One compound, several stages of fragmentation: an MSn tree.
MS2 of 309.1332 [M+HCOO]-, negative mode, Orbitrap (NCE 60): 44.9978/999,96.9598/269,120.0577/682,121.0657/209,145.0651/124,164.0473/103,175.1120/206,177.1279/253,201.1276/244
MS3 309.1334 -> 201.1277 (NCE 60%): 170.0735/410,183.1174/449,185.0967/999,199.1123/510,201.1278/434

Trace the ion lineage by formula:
C16H21O6- -(C2H4O5)-> C14H17O-
1. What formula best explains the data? C15H20O4
2. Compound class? Terpene lactones
3. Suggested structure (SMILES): CC1=C2CC(C)(C)CC2C(O)C2=C(C1)C(=O)OC2O
4. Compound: Blennin B
